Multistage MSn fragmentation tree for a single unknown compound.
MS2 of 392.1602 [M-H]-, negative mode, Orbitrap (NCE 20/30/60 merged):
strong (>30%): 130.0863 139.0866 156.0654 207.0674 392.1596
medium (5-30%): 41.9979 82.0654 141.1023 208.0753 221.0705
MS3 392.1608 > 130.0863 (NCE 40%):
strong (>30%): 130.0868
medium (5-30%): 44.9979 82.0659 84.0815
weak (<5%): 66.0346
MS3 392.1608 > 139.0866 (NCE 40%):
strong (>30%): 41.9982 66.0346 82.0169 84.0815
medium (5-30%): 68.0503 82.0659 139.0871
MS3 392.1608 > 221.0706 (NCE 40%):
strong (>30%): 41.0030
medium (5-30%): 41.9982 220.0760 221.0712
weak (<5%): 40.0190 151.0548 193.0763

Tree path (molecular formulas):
C22H22N3O4- -(C16H10N2O2)-> C6H12NO2-
C22H22N3O4- -(C8H13NO3)-> C14H9N2O-
Formula: C22H23N3O4
Compound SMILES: CC(C)CC(NC(=O)Cn1nc(-c2cccc3ccccc23)ccc1=O)C(=O)O
